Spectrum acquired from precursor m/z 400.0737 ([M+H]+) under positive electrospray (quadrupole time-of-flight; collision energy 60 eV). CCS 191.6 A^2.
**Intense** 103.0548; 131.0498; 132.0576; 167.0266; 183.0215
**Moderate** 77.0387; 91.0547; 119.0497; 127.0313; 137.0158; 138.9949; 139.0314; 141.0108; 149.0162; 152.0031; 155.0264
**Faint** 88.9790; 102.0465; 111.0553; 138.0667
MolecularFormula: C16H18ClN3O5S. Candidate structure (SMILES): O=S(=O)(c1cc(Cl)c2c(c1)CC(C)O2)N1CCOC(c2nnc(C)o2)C1. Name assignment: 4-[(7-chloro-2-methyl-2,3-dihydro-1-benzofuran-5-yl)sulfonyl]-2-(5-methyl-1,3,4-oxadiazol-2-yl)morpholine.
